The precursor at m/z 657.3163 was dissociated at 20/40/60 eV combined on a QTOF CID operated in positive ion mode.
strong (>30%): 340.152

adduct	[2M+Na]+
formula	C18H23NO4
